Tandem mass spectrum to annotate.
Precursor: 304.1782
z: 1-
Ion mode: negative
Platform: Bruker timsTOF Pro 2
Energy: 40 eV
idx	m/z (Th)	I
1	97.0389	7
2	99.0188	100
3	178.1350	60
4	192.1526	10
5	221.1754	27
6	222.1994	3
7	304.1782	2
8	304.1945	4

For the [M-H]- case the neutral comes to 304.1782 + 1.0073 = 305.1855 Da.
Taking C15H23N5O2 from the 10 candidates at 10 ppm (+1.0 ppm error, RDBE 7).
MS2 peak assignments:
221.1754 C12H21N4-, loss of C3HNO2
178.1350 C10H16N3-, loss of C5H6N2O2
99.0188 C3H3N2O2-, loss of C12H19N3
97.0389 C4H5N2O-, loss of C11H17N3O
Cleavage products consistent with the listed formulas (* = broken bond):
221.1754 *N(*)CCNc1cc(C(C)C)nc(C(C)C)n1
178.1350 *Nc1cc(C(C)C)nc(C(C)C)n1
99.0188 *N1C(=O)CNC1=O
This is 3-(2-{[2,6-bis(propan-2-yl)pyrimidin-4-yl]amino}ethyl)imidazolidine-2,4-dione (C15H23N5O2): CC(C)c1cc(NCCN2C(=O)CNC2=O)nc(C(C)C)n1
